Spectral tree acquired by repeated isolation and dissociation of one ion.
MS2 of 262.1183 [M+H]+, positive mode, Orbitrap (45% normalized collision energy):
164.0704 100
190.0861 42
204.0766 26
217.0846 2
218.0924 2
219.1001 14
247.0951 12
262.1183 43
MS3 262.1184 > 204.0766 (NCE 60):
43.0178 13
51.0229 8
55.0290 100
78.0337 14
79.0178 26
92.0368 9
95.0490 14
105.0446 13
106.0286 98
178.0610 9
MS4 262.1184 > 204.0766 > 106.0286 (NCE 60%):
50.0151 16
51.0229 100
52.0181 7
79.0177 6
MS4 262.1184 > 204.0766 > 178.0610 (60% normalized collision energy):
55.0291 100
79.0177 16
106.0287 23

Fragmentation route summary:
C13H16N3O3+ -(C3H6O)-> C10H10N3O2+ -(C2H2)-> C8H8N3O2+
Question: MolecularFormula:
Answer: C13H15N3O3
Question: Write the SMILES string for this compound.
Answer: COc1cc(OC)cc(-c2nnc3n2CCOC3)c1
